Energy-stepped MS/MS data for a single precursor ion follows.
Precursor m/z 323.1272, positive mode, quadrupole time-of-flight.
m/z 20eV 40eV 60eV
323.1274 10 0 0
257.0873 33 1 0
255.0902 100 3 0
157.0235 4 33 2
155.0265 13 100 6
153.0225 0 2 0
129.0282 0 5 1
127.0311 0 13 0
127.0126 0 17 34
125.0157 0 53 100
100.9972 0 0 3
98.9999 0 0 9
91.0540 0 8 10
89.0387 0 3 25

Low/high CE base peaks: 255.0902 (C12H16ClN2O2+) / 125.0157 (C7H6Cl+).
So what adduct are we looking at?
[M+H]+
Write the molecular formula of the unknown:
C15H19ClN4O2
Proposed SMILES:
COc1ccc(Cl)cc1CNC(=O)NC(C)Cn1ccnc1
